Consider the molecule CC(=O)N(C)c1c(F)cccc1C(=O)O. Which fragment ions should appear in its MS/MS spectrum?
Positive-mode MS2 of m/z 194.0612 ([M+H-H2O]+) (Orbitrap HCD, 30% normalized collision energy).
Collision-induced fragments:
mass 152.051, rel 100
mass 194.061, rel 27
mass 43.018, rel 13
mass 124.056, rel 8
mass 56.049, rel 4
